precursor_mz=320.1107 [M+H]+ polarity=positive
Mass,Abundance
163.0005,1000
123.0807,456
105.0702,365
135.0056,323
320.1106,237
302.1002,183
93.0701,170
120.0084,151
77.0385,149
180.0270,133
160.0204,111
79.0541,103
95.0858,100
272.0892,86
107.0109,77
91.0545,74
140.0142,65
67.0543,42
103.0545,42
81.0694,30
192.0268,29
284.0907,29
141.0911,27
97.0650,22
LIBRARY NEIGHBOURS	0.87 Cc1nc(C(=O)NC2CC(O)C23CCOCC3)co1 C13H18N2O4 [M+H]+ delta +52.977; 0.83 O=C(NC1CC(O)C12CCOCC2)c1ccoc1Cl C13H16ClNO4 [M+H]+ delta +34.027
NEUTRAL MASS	319.1031
FORMULA	C14H16F3NO4
FRAGMENTS	302.1002 C14H15F3NO3+, 163.0005 C6H2F3O2+, 135.0056 C5H2F3O+, 123.0807 C8H11O+, 105.0702 C8H9+
GROUPS	amide, alcohol, furan, trifluoromethyl
SMILES	o1ccc(C(=O)NC2CC(O)C23CCOCC3)c1C(F)(F)F
NAME	N-[(1R,3R)-3-hydroxy-7-oxaspiro[3.5]nonan-1-yl]-2-(trifluoromethyl)furan-3-carboxamide
INSTRUMENT	Bruker timsTOF Pro 2
COLLISION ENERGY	stepped 20/40/60 eV
CCS	160.9
